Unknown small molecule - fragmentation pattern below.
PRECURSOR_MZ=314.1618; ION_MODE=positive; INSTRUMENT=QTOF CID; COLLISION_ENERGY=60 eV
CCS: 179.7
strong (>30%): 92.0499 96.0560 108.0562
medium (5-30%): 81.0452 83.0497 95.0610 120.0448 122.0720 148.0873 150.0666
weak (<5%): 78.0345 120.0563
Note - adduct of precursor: [M+H]+
Formula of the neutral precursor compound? C16H19N5O2
Give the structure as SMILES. Cc1cnccc1C(=O)NC1CCOCC1Nc1ccncn1
State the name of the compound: 3-methyl-N-[(3S,4S)-3-[(pyrimidin-4-yl)amino]oxan-4-yl]pyridine-4-carboxamide
